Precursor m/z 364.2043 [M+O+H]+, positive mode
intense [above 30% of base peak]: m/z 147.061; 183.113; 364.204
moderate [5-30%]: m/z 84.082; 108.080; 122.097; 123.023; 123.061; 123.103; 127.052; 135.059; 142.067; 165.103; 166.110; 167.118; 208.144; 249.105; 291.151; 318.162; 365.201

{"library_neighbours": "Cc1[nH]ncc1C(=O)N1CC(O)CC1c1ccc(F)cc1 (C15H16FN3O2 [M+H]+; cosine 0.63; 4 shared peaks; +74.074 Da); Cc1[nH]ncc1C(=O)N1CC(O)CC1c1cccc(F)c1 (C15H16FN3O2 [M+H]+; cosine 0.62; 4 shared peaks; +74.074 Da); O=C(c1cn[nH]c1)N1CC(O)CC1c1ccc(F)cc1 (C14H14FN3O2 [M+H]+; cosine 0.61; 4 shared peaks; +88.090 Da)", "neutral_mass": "347.2009", "formula": "C19H26FN3O2", "precursor_ion": "C19H27FN3O3+", "fragments": "249.105 C13H14FN2O2+, 183.113 C9H15N2O2+, 147.061 C10H8F+", "smiles": "CC1CC(NC(=O)N2CC(O)CC2c2cccc(F)c2)CN1C1CC1", "instrument": "Bruker timsTOF Pro 2", "collision_energy": "stepped 20/40/60 eV", "ccs": "188.8"}
